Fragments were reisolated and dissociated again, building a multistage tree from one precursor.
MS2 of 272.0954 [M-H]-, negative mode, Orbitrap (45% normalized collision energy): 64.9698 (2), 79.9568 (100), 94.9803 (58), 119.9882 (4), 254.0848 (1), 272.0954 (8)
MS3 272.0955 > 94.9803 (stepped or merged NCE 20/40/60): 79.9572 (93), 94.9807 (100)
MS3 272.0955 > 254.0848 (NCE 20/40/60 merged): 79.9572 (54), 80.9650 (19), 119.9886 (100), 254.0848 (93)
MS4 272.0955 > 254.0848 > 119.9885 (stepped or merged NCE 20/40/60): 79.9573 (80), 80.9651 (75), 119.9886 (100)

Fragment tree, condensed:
C12H18NO4S- -(C11H15NO)-> CH3O3S-
C12H18NO4S- -(H2O)-> C12H16NO3S- -(C9H12N)-> C3H4O3S-
Question: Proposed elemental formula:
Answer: C12H19NO4S
Question: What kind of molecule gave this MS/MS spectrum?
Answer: Benzene and substituted derivatives / Toluenes
Question: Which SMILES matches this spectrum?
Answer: CCN(CC(O)CS(=O)(=O)O)c1cccc(C)c1
